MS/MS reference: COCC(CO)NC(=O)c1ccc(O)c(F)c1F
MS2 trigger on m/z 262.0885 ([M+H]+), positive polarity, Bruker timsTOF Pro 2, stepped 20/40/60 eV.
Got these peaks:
ions = {75.005: 60, 81.014: 31, 101.020: (464, "C5H3F2+"), 108.025: 42, 129.015: (102, "C6H3F2O+"), 156.026: (305, "C7H4F2NO+"), 157.010: (1000, "C7H3F2O2+"), 230.063: (916, "C10H10F2NO3+"), 244.078: (262, "C11H12F2NO3+")}
Collision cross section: 151.8
